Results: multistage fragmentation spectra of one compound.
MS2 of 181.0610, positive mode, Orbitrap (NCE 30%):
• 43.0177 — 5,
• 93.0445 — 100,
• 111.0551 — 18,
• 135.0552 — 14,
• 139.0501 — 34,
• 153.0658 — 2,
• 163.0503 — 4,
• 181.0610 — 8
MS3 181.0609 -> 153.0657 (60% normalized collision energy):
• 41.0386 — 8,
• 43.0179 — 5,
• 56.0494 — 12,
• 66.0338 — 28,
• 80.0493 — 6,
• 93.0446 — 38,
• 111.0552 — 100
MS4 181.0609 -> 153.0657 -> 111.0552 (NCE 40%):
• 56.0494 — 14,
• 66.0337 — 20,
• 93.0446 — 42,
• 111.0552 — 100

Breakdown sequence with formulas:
C8H9N2O3+ -(CO)-> C7H9N2O2+ -(C2H2O)-> C5H7N2O+
adduct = [M+H]+
formula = C8H8N2O3
smiles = C(=O)(O)c1cccc(NC(C)=O)n1
name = 6-Acetamidopicolinic acid
